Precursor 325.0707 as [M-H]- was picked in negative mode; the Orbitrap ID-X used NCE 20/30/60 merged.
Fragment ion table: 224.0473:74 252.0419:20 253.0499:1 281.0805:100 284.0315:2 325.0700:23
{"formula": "C18H14O6", "smiles": "CCCc1c(C(=O)O)cc2c(c1O)C(=O)c1c(O)cccc1C2=O"}
